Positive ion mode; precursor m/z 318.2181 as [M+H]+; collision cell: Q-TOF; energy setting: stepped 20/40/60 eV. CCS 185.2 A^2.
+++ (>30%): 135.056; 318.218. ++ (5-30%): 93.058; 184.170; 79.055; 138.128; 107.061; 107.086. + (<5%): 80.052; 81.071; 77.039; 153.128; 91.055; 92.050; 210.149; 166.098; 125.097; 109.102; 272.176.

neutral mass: 317.2103
precursor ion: C18H28N3O2+
fragments: 184.170 C11H22NO+; 138.128 C9H16N+; 135.056 C7H7N2O+; 107.086 C8H11+; 107.061 C6H7N2+; 93.058 C6H7N+; 80.052 C5H6N+; 79.055 C6H7+
formula: C18H27N3O2
rdbe: 7
groups: urea, pyridine
smiles: CCOC1CC(N(C)C(=O)NCc2ccncc2)C12CCCC2
